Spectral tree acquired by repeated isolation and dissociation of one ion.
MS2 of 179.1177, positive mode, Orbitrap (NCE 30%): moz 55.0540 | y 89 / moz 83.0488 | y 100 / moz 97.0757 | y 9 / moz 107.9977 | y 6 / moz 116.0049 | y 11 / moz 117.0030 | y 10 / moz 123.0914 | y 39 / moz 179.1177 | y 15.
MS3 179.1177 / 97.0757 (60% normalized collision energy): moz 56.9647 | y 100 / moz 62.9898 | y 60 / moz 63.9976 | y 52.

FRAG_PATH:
C10H15N2O+, minus C5H6O gives C5H9N2+
Adduct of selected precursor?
[M+H-H2O]+
What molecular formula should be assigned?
C10H16N2O2
Which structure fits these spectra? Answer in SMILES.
Cc1cc(C)n(C(C)C(C)C(=O)O)n1
